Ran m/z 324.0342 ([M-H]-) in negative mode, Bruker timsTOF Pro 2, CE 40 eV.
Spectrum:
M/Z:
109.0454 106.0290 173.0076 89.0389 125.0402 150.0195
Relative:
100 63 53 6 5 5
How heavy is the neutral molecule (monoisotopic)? 325.0420. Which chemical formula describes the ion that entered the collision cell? C14H11FNO5S-. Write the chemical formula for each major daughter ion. 173.0076 C7H6FO2S-, 150.0195 C7H4NO3-, 109.0454 C7H6F-, 106.0290 C6H4NO-, 89.0389 C7H5-. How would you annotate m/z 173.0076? C7H6FO2S-. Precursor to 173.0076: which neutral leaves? C7H5NO3. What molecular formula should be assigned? C14H12FNO5S. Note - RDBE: 9. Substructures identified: carboxylic acid, phenol, aniline nitrogen, sulfonamide, benzene ring, aryl fluoride. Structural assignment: Cc1cc(F)cc(S(=O)(=O)Nc2ccc(C(=O)O)cc2O)c1.
